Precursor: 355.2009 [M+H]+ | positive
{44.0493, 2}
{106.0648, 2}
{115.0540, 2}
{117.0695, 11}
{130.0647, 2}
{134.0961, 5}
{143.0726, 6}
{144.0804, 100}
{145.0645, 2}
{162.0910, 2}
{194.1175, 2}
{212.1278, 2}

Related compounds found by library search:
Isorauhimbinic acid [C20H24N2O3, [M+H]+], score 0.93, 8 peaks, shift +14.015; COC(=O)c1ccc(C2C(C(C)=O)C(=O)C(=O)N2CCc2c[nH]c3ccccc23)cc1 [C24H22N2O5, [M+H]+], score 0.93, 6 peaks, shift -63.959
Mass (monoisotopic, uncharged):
354.1943
MolecularFormula:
C21H26N2O3
What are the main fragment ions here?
144.0804 C10H10N+; 143.0726 C10H9N+; 117.0695 C9H9+
To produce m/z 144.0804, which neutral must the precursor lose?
C11H17NO3
Molecule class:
Yohimbine alkaloids
Biosynthetic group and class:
Alkaloids; Tryptophan alkaloids; Yohimbine-like alkaloids
Enter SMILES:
COC(=O)C1C(O)CCC2CN3CCc4c([nH]c5ccccc45)C3CC21
Organisms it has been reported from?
Catharanthus roseus, Rauvolfia serpentina, Uncaria callophylla, among others
Which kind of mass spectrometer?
Orbitrap ID-X
Collision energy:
60% (normalized)
